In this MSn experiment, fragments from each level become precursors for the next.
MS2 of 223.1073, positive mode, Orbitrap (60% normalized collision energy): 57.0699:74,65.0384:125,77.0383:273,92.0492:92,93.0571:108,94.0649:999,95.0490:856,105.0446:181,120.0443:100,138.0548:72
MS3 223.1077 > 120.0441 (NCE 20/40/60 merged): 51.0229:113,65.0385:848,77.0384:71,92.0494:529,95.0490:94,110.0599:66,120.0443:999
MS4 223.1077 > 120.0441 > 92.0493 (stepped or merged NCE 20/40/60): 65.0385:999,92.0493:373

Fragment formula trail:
C11H15N2O3+ -(C4H9NO2)-> C7H6NO+ -(CO)-> C6H6N+
adduct	[M+H]+
formula	C11H14N2O3
smiles	CC(C)NC(=O)Nc1ccc(C(=O)O)cc1
